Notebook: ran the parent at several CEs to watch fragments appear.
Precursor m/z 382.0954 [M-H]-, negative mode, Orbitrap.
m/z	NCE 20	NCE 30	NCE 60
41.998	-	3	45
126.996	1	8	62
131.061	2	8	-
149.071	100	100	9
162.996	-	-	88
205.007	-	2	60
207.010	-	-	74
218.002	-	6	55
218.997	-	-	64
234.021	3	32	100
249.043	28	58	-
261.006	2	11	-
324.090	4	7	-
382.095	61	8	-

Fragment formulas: 261.006 C12H6ClN2O3-; 249.043 C12H10ClN2O2-; 218.002 C11H5ClNO2-; 205.007 C11H6ClO2-; 162.996 C9H4ClO-; 126.996 C6H4ClO-; 41.998 CNO-. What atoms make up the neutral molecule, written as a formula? C20H18ClN3O3. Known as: 2-anilino-N'-{[5-(3-chloro-4-methoxyphenyl)-2-furyl]methylene}acetohydrazide. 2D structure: COc1ccc(-c2ccc(C=NNC(=O)CNc3ccccc3)o2)cc1Cl.
